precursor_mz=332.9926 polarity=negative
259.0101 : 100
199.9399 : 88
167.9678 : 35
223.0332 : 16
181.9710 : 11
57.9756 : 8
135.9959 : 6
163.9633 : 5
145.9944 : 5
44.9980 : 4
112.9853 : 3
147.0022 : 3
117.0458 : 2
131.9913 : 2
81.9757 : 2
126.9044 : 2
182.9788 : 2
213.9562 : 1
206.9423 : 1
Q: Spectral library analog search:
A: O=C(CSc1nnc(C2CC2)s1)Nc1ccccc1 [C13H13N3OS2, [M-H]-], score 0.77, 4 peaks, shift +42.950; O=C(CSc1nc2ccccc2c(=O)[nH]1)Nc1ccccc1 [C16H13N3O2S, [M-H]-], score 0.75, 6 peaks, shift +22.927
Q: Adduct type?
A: [M-H]-
Q: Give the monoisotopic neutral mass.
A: 334.0001
Q: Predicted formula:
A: C15H11ClN2OS2
Q: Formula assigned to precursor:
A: C15H10ClN2OS2-
Q: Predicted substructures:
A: amide, thioether, benzene ring, thiazole, aryl chloride
Q: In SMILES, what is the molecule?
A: c1(SCC(=O)Nc2ccccc2)nc2cc(Cl)ccc2s1
Q: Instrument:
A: Orbitrap ID-X, MSn scans merged into one pseudo-MS2
Q: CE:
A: stepped or merged NCE 20/30/40/60
